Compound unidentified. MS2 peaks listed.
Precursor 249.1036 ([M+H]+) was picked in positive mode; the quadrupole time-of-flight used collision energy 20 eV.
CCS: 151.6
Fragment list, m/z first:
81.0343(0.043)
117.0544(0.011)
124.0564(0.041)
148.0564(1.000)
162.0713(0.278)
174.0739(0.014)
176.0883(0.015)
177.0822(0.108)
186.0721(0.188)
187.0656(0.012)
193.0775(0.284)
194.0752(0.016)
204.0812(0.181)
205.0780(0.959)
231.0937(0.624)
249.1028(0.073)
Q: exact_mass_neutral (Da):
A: 248.0961
Q: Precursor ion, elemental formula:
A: C13H14FN2O2+
Q: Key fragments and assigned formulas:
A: 231.0937 C13H12FN2O+; 162.0713 C10H9FN+; 148.0564 C9H7FN+
Q: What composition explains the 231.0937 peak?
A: C13H12FN2O+
Q: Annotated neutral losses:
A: H2O (water) to 231.0937
Q: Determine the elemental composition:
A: C13H13FN2O2
Q: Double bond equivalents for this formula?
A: 8
Q: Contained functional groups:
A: amide, aniline nitrogen, benzene ring, furan, aryl fluoride
Q: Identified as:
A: 2-[(3-fluorophenyl)[(furan-2-yl)methyl]amino]acetamide
Q: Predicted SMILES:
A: NC(=O)CN(Cc1ccco1)c1cccc(F)c1
